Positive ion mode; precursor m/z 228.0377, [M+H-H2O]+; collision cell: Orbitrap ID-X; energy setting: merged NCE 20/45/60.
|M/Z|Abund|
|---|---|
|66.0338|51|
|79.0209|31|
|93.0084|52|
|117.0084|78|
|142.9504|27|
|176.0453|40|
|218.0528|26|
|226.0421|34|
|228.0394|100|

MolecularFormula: C9H6F3N3O2
Putative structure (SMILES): Cc1cc(C(F)(F)F)n2ncc(C(=O)O)c2n1
Best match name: 5-methyl-7-(trifluoromethyl)pyrazolo[1,5-a]pyrimidine-3-carboxylic acid
